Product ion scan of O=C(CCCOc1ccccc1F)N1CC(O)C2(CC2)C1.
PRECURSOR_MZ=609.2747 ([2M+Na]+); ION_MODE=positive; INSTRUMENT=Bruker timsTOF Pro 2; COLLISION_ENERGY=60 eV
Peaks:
70.0644 = 2, 164.1076 = 2, 182.1192 = 45, 204.0979 = 3, 204.1018 = 3, 316.1321 = 100
